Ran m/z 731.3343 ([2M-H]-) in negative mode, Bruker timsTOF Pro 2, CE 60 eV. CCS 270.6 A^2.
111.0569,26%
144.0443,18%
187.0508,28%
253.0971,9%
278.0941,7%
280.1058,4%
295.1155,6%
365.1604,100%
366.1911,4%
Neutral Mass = 366.1692
Formula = C20H22N4O3
Fragments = 365.1604 C20H21N4O3-, 187.0508 C10H7N2O2-, 111.0569 C5H7N2O-
Name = 2-{3-[5-(propan-2-yl)-1,2,4-oxadiazol-3-yl]piperidine-1-carbonyl}-1,4-dihydroquinolin-4-one
Smiles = n1oc(C(C)C)nc1C1CCCN(C(=O)c2cc(=O)c3ccccc3[nH]2)C1
